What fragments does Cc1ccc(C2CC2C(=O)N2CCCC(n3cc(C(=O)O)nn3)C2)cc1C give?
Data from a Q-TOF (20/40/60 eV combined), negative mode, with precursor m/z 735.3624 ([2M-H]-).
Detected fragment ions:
171.082 2.5 = C12H11O- / 212.108 14.1 = C14H14NO- / 295.182 11.4 / 323.188 100.0 = C19H23N4O- / 367.177 32.4 = C20H23N4O3- / 735.364 3.1
